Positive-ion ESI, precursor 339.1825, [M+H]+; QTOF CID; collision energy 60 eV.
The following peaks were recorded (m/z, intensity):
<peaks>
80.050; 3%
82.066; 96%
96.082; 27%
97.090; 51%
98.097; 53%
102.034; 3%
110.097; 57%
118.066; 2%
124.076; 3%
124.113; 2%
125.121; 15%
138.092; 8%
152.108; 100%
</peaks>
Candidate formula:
C19H22N4O2
Annotated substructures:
amide, nitrile, benzene ring, piperidine, pyrazole
Assigned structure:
C1CCN(C(=O)C(C)Oc2cccc(C#N)c2)C(Cn2cccn2)C1
Compound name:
3-[(1-oxo-1-{2-[(1H-pyrazol-1-yl)methyl]piperidin-1-yl}propan-2-yl)oxy]benzonitrile
